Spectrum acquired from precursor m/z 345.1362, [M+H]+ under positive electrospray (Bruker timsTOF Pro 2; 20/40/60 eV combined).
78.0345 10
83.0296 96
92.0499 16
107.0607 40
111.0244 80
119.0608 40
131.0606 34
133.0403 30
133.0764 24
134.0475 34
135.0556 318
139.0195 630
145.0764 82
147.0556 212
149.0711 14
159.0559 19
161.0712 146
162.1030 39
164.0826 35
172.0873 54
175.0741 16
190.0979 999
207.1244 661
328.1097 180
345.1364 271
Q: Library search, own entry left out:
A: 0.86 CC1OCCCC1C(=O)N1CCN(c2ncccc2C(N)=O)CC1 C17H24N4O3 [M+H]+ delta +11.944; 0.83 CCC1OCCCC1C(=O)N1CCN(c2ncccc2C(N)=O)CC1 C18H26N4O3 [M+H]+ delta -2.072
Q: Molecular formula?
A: C17H17FN4O3
Q: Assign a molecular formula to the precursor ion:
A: C17H18FN4O3+
Q: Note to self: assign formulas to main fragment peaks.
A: 328.1097 C17H15FN3O3+; 207.1244 C10H15N4O+; 190.0979 C10H12N3O+; 161.0712 C9H9N2O+; 147.0556 C8H7N2O+; 139.0195 C7H4FO2+; 135.0556 C7H7N2O+; 83.0296 C5H4F+
Q: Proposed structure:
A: c1ccc(C(N)=O)c(N2CCN(C(=O)c3ccc(F)cc3O)CC2)n1
Q: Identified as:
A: 2-[4-(4-fluoro-2-hydroxybenzoyl)piperazin-1-yl]pyridine-3-carboxamide
